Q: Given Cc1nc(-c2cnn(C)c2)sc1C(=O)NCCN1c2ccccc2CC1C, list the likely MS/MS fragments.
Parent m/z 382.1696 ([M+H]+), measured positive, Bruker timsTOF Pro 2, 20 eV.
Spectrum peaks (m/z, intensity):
146.0967  59 C10H12N+
203.1178  32 C12H15N2O+
206.0384  177 C9H8N3OS+
249.0810  999 C11H13N4OS+
251.0775  59
382.1701  537 C20H24N5OS+
